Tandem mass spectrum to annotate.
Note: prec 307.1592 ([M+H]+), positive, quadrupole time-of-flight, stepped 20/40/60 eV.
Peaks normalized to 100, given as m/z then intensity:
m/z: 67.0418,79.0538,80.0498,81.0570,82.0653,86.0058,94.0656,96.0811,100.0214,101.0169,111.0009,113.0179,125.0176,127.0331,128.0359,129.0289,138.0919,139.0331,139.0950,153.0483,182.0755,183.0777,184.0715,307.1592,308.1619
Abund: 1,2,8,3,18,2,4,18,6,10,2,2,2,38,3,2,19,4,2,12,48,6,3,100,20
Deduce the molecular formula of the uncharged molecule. C15H22N4OS. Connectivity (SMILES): CC(C)(C)c1cnc(CN2CCN(c3nccs3)CC2)o1.
